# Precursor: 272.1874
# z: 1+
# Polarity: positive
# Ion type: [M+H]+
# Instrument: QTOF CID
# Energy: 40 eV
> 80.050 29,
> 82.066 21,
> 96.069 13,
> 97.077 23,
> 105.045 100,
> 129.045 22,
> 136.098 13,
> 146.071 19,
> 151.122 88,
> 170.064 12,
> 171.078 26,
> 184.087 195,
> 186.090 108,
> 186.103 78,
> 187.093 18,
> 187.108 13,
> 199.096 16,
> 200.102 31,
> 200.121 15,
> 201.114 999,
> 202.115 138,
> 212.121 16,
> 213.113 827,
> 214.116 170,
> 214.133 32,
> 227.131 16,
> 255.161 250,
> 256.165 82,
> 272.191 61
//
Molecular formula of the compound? C15H21N5
Deduced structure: CCc1cc(NCC(C)CN)nc(-c2ccncc2)n1
